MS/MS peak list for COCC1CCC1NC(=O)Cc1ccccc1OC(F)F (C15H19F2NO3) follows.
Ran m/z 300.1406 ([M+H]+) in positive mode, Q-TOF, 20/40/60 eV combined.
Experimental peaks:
TALL	268.115,157.047,109.045,84.081
MEDIUM	300.141,280.135,248.109,135.045,114.072,107.050,99.081,91.055,83.030
SHORT	162.056,116.107,67.055
Collision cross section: 159.9
